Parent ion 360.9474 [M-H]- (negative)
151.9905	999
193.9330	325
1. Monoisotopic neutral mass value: 361.9547
2. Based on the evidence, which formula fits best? C14H10Cl4N2O
3. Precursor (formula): C14H9Cl4N2O-
4. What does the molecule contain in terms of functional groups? phenol; aniline nitrogen; benzene ring; aryl chloride
5. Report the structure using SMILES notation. CC(=NNc1c(Cl)cc(Cl)cc1Cl)c1cc(Cl)ccc1O
6. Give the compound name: Mitochondrial Fusion Promoter M1
7. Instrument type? Orbitrap ID-X
8. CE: NCE 60
